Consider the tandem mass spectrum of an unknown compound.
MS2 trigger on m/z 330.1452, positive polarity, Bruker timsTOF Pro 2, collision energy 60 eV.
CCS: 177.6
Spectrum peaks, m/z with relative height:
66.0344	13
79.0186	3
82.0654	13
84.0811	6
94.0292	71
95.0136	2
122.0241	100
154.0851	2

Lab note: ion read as [M+H]+, so M = 330.1452 - 1.0073 = 329.1379 Da.
The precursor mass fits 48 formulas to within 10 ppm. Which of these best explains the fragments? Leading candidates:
C10H19N9O2S -1.0 ppm, 100%
C17H19N3O4 +1.1 ppm, 100%
C14H20FN3O5 -2.4 ppm, 100%
C12H20ClN7O2 +3.7 ppm, 100%
C15H24NO5P -3.9 ppm, 100%
Fragment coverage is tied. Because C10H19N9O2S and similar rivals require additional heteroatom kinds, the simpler C17H19N3O4 is chosen (+1.1 ppm; RDBE 10).
Product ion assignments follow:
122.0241 C6H4NO2+, loss of C11H16N2O2
94.0292 C5H4NO+, loss of C12H16N2O3
84.0811 C5H10N+, loss of C12H10N2O4; tetrahydropyridinium (piperidine type)
82.0654 C5H8N+, loss of C12H12N2O4
66.0344 C4H4N+, loss of C13H16N2O4
Suggested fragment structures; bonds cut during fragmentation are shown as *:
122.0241 *C(=O)c1ccc(O)nc1
94.0292 *c1ccc(O)nc1
84.0811 *C1CCN(*)CC1
82.0654 *C1CCN(*)CC1
With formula C17H19N3O4, the structure that explains the spectrum is COC(=O)c1cccn1C1CCN(C(=O)c2ccc(O)nc2)CC1.
